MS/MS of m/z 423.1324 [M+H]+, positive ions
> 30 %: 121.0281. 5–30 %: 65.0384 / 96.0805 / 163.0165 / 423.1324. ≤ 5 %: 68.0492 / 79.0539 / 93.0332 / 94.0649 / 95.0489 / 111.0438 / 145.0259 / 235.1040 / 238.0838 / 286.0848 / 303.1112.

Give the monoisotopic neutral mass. 422.1254. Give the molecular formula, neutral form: C21H18F4N2O3. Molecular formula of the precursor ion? C21H19F4N2O3+. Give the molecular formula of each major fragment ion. 238.0838 C13H11F3N+, 163.0165 C7H3F4+, 121.0281 C7H5O2+, 96.0805 C6H10N+, 65.0384 C5H5+. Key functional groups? amide; lactam; benzene ring; piperidine; aryl fluoride. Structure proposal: c1(C(F)(F)C(=O)N2CCC3(CC2)CNC(=O)c2ccccc2O3)cc(F)cc(F)c1. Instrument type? Orbitrap ID-X. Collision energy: merged NCE 20/45/60.
